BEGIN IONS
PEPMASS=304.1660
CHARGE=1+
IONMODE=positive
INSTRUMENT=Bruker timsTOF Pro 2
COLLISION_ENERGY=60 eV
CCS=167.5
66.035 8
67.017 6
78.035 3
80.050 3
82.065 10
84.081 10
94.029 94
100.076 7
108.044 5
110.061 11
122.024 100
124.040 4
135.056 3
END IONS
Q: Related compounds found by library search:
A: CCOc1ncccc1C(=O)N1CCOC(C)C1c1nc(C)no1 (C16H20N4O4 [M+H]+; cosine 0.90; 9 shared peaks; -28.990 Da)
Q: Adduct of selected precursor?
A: [M+H-CH3OH]+
Q: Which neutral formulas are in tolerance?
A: C17H25N3O4 (+1.3 ppm), C17H26ClN5 (-8.2 ppm), C13H21N9O2 (+9.3 ppm); 27 CHNOPSFCl formulas within 10 ppm
Q: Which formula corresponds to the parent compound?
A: C17H25N3O4
Q: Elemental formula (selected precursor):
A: C16H22N3O3+
Q: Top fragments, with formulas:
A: 122.024 C6H4NO2+, 110.061 C6H8NO+, 100.076 C5H10NO+, 94.029 C5H4NO+, 84.081 C5H10N+, 82.065 C5H8N+, 67.017 C4H3O+, 66.035 C4H4N+
Q: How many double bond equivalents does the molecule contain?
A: 7
Q: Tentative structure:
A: CNC(=O)C1(COC)CCCN1C(=O)c1cccnc1OC(C)C
